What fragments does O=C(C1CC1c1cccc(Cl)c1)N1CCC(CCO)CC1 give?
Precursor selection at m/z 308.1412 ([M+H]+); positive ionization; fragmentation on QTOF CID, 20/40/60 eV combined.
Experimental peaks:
- W [below 5%]: 112.113 / 95.086 / 138.092 / 126.047 / 96.082 / 128.108
- M [5-30%]: 116.063 / 179.027 / 156.103 / 151.032 / 125.016 / 161.016 / 143.050
- S [above 30% of base peak]: 308.142 / 144.058 / 130.124 / 115.055
CCS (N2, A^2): 177.9
